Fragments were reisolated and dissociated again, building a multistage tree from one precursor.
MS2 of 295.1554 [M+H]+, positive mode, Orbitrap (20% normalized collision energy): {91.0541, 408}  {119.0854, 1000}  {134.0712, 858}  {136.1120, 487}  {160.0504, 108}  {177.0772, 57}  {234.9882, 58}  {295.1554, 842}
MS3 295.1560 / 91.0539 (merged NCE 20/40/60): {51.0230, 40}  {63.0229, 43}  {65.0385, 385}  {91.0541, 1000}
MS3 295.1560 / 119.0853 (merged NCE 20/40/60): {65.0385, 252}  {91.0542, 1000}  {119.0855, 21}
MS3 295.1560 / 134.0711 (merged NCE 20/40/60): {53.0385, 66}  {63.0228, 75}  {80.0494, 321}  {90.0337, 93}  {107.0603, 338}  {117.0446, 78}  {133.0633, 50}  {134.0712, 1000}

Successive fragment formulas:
C17H19N4O+, minus C10H12N4O gives C7H7+
C17H19N4O+, minus C8H8N4O gives C9H11+
C17H19N4O+, minus C10H11NO gives C7H8N3+
{"formula": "C17H18N4O", "smiles": "CC(CNC(=O)Nc1ccc2[nH]ncc2c1)c1ccccc1"}
